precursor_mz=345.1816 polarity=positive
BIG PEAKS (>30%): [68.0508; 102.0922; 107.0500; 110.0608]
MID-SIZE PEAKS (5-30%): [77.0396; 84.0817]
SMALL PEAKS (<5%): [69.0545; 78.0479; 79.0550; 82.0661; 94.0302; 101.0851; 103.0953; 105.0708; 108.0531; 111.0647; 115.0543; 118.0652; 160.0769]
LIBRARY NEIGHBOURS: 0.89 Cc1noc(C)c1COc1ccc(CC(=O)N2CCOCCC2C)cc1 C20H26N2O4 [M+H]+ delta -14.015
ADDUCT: [M+H]+
FORMULA: C19H24N2O4
GROUPS: amide; benzene ring; morpholine
SMILES: Cc1noc(C)c1COc1ccc(CC(=O)N2CCOC(C)C2)cc1
INSTRUMENT: Bruker timsTOF Pro 2
COLLISION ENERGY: 60 eV
CCS: 190.0
